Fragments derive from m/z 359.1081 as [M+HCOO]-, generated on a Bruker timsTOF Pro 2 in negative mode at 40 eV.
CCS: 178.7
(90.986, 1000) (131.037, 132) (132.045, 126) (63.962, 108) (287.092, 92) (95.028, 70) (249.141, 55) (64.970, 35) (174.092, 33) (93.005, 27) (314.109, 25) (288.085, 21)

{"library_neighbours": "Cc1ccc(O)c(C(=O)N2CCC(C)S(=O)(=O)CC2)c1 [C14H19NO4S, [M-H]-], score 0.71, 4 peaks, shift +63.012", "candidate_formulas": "C14H19FN2O3S (-0.5 ppm), C14H17ClF2N4 (-3.4 ppm), C9H23ClN6S2 (-4.8 ppm), C10H21ClFN4O2P (+7.7 ppm); 52 CHNOPSFCl formulas within 10 ppm", "formula": "C14H19FN2O3S", "fragments": "249.141 C14H18FN2O-; 174.092 C11H12NO-; 132.045 C8H6NO-; 90.986 C2H3O2S-; 64.970 HO2S-; 63.962 O2S-", "smiles": "O=C(CN1CCCS(=O)(=O)CC1)NCc1ccccc1F"}
